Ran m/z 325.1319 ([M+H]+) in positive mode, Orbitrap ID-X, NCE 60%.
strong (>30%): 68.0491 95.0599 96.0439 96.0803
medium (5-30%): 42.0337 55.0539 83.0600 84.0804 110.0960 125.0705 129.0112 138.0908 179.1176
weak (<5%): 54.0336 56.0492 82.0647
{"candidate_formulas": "C15H13FN8 (-0.3 ppm), C13H24O7S (+1.1 ppm), C14H20N4O3S (-3.0 ppm), C8H19F3N4O6 (-3.2 ppm), C14H17F5N2O (-4.6 ppm); 22 CHNOPSFCl formulas within 5 ppm", "formula": "C14H20N4O3S", "fragments": "125.0705 C6H9N2O+; 96.0803 C6H10N+; 96.0439 C5H6NO+; 95.0599 C5H7N2+; 84.0804 C5H10N+; 83.0600 C4H7N2+; 68.0491 C4H6N+; 55.0539 C4H7+", "rdbe": "7", "smiles": "Cc1cc(CN2CCC(S(=O)(=O)c3nccn3C)CC2)on1"}
